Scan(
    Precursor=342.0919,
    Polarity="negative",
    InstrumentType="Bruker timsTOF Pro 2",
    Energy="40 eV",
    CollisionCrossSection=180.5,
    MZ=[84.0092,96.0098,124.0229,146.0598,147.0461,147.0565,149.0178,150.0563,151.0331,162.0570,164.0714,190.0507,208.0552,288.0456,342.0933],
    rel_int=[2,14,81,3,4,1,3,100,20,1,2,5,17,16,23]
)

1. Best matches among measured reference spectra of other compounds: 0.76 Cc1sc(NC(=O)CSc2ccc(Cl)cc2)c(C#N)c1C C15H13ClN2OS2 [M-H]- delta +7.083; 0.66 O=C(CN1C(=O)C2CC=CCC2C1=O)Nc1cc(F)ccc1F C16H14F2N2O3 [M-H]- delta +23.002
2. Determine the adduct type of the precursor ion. [M-H]-
3. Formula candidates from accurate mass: C11H16F3N3O6 (+0.2 ppm), C17H17N3O3S (+0.3 ppm), C14H15F6NO2 (-4.4 ppm), C22H14FNO2 (-4.9 ppm), C13H13N9OS (+8.2 ppm); 75 CHNOPSFCl formulas within 10 ppm
4. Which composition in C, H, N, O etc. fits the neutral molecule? C17H17N3O3S
5. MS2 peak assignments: 288.0456 C13H10N3O3S-; 208.0552 C9H10N3OS-; 190.0507 C10H8NO3-; 151.0331 C7H7N2S-; 150.0563 C8H8NO2-; 147.0461 C9H7O2-; 124.0229 C6H6NS-; 96.0098 C4H2NO2-
6. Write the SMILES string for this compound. Cc1sc(NC(=O)CN2C(=O)C3CC=CCC3C2=O)c(C#N)c1C
7. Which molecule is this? N-(3-cyano-4,5-dimethylthiophen-2-yl)-2-(1,3-dioxo-2,3,3a,4,7,7a-hexahydro-1H-isoindol-2-yl)acetamide
